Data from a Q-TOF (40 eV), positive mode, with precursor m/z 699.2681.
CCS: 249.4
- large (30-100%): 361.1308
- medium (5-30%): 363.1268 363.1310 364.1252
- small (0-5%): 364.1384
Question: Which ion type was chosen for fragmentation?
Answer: [2M+Na]+
Question: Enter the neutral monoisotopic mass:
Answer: 338.1397
Question: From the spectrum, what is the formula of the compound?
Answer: C17H23ClN2O3
